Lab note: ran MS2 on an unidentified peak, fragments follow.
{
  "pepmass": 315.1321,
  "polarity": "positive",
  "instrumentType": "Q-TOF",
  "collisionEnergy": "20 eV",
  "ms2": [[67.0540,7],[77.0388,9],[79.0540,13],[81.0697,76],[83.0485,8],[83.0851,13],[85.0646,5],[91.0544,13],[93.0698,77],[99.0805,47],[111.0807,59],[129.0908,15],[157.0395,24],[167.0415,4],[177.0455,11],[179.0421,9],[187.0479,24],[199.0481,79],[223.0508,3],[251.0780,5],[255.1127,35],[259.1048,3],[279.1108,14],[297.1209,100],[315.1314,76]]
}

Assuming [M+H]+, what neutral mass results? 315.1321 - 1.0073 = 314.1248 Da.
47 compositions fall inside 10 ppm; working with C15H17F3N2O2 (+1.9 ppm; RDBE 7).
What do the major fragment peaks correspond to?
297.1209 C15H16F3N2O+, loss of water (H2O)
255.1127 C15H15N2O2+, loss of F3H3
199.0481 C9H6F3N2+, loss of C6H12O2
111.0807 C7H11O+, loss of C8H7F3N2O
99.0805 C6H11O+, loss of C9H7F3N2O
93.0698 C7H9+, loss of C8H9F3N2O2
81.0697 C6H9+, loss of C9H9F3N2O2
Rough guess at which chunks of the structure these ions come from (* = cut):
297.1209 *CCC1(CNc2cc(C#N)ccc2C(F)(F)F)CCOC1
199.0481 *CNc1cc(C#N)ccc1C(F)(F)F
111.0807 *CCC1(C*)CCOC1
Assigned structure N#Cc1ccc(C(F)(F)F)c(NCC2(CCO)CCOC2)c1; molecular formula C15H17F3N2O2.
